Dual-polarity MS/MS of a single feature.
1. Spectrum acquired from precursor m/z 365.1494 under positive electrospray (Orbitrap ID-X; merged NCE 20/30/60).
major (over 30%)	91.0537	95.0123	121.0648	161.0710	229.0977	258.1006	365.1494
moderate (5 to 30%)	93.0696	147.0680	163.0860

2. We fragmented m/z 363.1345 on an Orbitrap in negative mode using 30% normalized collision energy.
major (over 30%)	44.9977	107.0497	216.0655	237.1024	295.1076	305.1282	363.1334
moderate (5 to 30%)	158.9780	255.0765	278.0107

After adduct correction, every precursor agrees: 364.1421 from 365.1494 as [M+H]+, 364.1418 from 363.1345 as [M-H]-.
Q: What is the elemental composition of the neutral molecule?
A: C21H20N2O4
Q: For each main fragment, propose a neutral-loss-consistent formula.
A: from the [M-H]- precursor, 305.1282 C19H17N2O2-; 295.1076 C17H15N2O3-; 255.0765 C14H11N2O3-; 237.1024 C15H13N2O-; 107.0497 C7H7O-
Q: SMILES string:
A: Cc1ccc(OCC(=O)Nc2ccc(NC(=O)c3ccco3)c(C)c2)cc1
